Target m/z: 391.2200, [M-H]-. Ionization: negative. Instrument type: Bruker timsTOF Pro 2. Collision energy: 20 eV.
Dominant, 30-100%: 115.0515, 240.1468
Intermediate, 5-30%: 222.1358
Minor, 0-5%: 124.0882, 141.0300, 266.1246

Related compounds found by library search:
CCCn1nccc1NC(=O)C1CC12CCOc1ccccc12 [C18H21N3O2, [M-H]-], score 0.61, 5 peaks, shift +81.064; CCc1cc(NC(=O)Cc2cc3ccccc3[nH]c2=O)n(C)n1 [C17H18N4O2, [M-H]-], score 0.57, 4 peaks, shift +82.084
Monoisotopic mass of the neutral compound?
392.2284
Deduce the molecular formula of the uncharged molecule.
C17H28N8O3
Resolved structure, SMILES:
CC(C)n1nccc1NC(=O)NCC(O)CNC(=O)Nc1ccnn1C(C)C
